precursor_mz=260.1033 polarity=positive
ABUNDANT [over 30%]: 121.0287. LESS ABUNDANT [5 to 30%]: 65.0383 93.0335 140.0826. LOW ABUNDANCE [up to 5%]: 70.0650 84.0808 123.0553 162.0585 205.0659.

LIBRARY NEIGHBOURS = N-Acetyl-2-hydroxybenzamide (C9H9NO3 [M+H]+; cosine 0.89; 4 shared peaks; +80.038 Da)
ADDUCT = [M+H]+
NEUTRAL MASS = 259.0957
CANDIDATE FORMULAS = C13H13N3O3 (+1.3 ppm), C6H19ClN5O2P (-1.8 ppm), C10H20ClF2NS (-4.9 ppm), C11H18NO4P (-5.1 ppm), C13H13F4N (-9.2 ppm); 21 CHNOPSFCl formulas within 10 ppm
FORMULA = C13H13N3O3
FRAGMENTS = 140.0826 C6H10N3O+; 121.0287 C7H5O2+; 93.0335 C6H5O+; 70.0650 C4H8N+; 65.0383 C5H5+
SMILES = c1cccc(C(=O)NC2(c3ncon3)CCC2)c1O
INSTRUMENT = Bruker timsTOF Pro 2
COLLISION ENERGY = 20/40/60 eV combined
CCS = 153.2
